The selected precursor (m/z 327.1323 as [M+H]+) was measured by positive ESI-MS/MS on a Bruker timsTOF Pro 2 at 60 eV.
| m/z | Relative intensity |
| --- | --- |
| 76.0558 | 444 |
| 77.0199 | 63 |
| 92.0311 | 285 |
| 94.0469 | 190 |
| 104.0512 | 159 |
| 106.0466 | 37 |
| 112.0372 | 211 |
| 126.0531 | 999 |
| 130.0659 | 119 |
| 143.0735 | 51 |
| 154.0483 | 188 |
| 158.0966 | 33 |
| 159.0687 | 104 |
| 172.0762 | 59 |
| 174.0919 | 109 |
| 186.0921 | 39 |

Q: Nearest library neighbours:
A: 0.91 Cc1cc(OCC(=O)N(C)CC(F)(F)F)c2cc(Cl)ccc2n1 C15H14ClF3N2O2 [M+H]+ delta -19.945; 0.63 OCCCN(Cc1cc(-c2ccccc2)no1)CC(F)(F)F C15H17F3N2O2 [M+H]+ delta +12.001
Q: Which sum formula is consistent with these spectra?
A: C16H17F3N2O2
Q: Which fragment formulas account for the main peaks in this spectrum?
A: 126.0531 C4H7F3N+; 92.0311 C3H4F2N+; 76.0558 C3H7FN+
Q: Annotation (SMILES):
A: CCc1cc(OCC(=O)N(C)CC(F)(F)F)c2ccccc2n1
